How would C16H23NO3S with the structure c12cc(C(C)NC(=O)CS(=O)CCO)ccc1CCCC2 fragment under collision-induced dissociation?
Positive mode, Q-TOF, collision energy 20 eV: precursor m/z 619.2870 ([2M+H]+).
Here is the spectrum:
134.026   5% [C4H8NO2S+] / 152.037   64% [C4H10NO3S+] / 159.117   71% [C12H15+] / 310.149   100% [C16H24NO3S+]
CCS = 240.6
